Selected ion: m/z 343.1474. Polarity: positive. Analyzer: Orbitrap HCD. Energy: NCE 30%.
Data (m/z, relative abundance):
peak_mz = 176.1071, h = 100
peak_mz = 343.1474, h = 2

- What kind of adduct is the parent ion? [M+H]+
- Neutral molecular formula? C19H22N2O2S
- Annotated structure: CSc1cccc(NC(=O)CN2CCc3ccc(O)cc3CC2)c1
